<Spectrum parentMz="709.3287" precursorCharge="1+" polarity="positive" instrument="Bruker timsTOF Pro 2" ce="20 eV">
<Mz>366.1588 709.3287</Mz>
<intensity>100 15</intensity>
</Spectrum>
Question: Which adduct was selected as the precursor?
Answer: [2M+Na]+
Question: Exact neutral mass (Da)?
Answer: 343.1696
Question: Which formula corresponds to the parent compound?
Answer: C19H22FN3O2
Question: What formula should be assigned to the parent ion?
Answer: C38H44F2N6NaO4+
Question: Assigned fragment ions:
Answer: 366.1588 C19H22FN3NaO2+
